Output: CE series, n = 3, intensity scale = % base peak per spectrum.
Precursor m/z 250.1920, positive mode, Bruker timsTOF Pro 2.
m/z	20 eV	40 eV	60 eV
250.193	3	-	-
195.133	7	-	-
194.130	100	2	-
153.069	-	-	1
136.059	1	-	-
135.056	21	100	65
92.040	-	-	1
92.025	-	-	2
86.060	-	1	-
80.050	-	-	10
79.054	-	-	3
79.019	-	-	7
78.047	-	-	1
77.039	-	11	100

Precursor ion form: [M+H]+. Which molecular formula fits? C14H23N3O. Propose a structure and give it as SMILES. CN(CC)C(=O)c1cc(C2CC2)nn1C(C)(C)C. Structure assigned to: 1-tert-butyl-3-cyclopropyl-N-ethyl-N-methyl-1H-pyrazole-5-carboxamide.
